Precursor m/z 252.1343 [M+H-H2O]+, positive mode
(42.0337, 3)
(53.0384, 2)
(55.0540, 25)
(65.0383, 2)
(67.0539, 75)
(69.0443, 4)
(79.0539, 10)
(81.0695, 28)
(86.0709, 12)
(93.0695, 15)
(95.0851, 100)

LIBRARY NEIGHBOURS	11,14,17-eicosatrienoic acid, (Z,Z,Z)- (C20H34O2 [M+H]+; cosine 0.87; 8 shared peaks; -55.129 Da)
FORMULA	C12H19N3O4
SMILES	O=C(CC1(O)CCCCC1)NCCc1nc(=O)o[nH]1
NAME	2-(1-hydroxycyclohexyl)-N-[2-(5-oxo-2,5-dihydro-1,2,4-oxadiazol-3-yl)ethyl]acetamide
INSTRUMENT	Orbitrap ID-X
COLLISION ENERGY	60% (normalized)
